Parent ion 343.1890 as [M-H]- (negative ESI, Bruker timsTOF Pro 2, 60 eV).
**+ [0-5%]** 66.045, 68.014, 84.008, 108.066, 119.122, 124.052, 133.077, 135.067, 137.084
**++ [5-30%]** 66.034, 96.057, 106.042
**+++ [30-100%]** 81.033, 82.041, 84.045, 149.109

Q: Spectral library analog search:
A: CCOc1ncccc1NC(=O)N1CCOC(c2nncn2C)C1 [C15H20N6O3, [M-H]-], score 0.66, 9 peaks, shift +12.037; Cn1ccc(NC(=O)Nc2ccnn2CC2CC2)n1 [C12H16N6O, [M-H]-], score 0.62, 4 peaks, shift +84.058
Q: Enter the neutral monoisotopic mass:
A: 344.1961
Q: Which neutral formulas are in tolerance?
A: C17H24N6O2 (+0.6 ppm), C12H25ClN10 (+3.1 ppm), C18H33O2PS (+6.9 ppm), C10H29N6O5P (+7.5 ppm), C13H30ClFN4O3 (-8.0 ppm); 37 CHNOPSFCl formulas within 10 ppm
Q: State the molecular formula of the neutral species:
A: C17H24N6O2
Q: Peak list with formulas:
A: 149.109 C9H13N2-; 84.045 C4H6NO-; 82.041 C3H4N3-
Q: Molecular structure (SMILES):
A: Cn1cnnc1C1CN(C(=O)Nc2ccc(C(C)(C)C)nc2)CCO1
